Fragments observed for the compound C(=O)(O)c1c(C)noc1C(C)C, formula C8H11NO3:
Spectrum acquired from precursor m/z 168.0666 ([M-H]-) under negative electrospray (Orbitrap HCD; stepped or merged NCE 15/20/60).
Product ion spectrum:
41.0028;0.29
54.0344;0.06 (C3H4N-)
57.0341;0.09
65.9980;0.49 (C3NO-)
67.0184;0.17 (C4H3O-)
67.0547;0.06
72.9927;0.06
73.0290;0.07
83.0498;0.77
109.0529;0.25 (C6H7NO-)
124.0764;1.00 (C7H10NO-)
168.0662;0.78 (C8H10NO3-)
